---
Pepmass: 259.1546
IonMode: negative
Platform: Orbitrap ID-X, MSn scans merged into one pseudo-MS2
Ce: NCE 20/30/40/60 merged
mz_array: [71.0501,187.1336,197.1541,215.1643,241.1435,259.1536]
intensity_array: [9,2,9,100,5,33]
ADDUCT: [M-H]-
FORMULA: C13H24O5
PRECURSOR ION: C13H23O5-
NEUTRAL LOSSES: H2O (water) to 241.1435, CO2 (carbon dioxide) to 215.1643
CLASS: Hydroxy acids and derivatives / Medium-chain hydroxy acids and derivatives
SMILES: C(C)(O)CCCCCCC(CCC(=O)O)C(=O)O
